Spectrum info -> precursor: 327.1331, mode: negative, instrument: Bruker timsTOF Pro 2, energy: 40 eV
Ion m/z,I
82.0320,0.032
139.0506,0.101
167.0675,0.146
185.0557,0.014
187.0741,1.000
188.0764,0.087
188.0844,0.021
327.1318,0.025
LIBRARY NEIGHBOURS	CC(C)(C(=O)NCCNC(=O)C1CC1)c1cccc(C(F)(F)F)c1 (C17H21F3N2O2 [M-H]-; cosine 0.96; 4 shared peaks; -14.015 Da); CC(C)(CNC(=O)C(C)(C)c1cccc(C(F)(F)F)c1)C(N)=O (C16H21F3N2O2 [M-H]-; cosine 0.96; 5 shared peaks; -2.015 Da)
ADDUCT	[M-H]-
NEUTRAL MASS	328.1399
FORMULA	C16H19F3N2O2
NAME	N-{2-methyl-2-[3-(trifluoromethyl)phenyl]propyl}-5-oxopyrrolidine-2-carboxamide
SMILES	CC(C)(CNC(=O)C1CCC(=O)N1)c1cccc(C(F)(F)F)c1
